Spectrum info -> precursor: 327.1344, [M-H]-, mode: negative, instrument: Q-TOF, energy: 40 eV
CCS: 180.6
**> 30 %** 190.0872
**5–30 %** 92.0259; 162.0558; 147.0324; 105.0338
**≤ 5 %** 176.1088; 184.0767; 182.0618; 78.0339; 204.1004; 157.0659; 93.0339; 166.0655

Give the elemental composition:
C18H20N2O4
Write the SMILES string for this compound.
CCCC(NC(=O)c1cccc(OCc2cccnc2)c1)C(=O)O
